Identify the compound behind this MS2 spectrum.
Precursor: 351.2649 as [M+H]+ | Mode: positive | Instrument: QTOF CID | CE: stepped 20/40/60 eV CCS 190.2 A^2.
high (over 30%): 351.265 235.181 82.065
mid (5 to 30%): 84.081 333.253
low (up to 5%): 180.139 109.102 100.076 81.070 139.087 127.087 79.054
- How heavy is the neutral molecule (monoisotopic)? 350.2569
- Interpreted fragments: 235.181 C14H23N2O+, 84.081 C5H10N+, 82.065 C5H8N+
- What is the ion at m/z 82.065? C5H8N+
- What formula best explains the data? C20H34N2O3
- Determine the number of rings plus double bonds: 5
- Which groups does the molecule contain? amide, alcohol, tertiary amine, pyrrolidine
- Best-matching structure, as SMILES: CC1(O)CCOCC1C1CCCN1CC(=O)NCCC1=CCCCC1
